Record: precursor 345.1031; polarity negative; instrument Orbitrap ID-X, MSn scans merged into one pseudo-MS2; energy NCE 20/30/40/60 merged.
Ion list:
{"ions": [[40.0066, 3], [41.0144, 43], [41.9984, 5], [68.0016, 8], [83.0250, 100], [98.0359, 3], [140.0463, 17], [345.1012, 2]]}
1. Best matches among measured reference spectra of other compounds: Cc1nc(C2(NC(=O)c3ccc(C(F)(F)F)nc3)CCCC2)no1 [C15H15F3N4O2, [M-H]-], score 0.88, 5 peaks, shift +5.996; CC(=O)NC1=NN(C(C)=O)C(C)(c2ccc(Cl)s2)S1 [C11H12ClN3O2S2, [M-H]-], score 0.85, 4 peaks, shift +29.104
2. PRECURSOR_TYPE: [M-H]-
3. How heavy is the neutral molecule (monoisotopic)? 346.1100
4. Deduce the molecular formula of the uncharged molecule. C16H18N4O3S
5. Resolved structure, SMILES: CC(=O)NC1=NN(C(C)=O)C2(S1)C(=O)N(C)c1c(C)cc(C)cc12
6. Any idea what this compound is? N-(4-acetyl-1',5',7'-trimethyl-2'-oxospiro[1,3,4-thiadiazole-5,3'-indole]-2-yl)acetamide
